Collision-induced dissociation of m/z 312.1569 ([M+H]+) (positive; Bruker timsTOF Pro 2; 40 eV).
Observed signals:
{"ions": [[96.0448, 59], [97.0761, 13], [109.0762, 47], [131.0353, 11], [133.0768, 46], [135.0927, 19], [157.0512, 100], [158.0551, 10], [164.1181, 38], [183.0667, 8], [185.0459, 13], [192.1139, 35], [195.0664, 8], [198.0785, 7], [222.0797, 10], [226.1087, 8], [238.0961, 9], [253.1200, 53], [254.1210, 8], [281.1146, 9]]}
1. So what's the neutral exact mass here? 311.1495
2. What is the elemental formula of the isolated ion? C15H18N7O+
3. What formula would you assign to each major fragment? 253.1200 C13H13N6+, 157.0512 C8H5N4+, 96.0448 C5H6NO+
4. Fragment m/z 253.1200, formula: C13H13N6+
5. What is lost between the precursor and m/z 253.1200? C2H5NO
6. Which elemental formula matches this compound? C15H17N7O
7. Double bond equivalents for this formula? 11
8. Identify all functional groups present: lactam, nitrile, pyrazole
9. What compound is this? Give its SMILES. c1nn(C)c(C)c1C1C(Nc2ccc(C#N)nn2)CC(=O)N1C
